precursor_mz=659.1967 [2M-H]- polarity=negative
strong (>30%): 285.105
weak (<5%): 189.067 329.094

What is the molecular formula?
C17H15FN2O4
Annotation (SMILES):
O=C(O)CC(=O)NCc1cccc(NC(=O)c2cccc(F)c2)c1
Structure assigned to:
2-({[3-(3-fluorobenzamido)phenyl]methyl}carbamoyl)acetic acid
Instrument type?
Bruker timsTOF Pro 2
Collision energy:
40 eV
CCS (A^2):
234.3
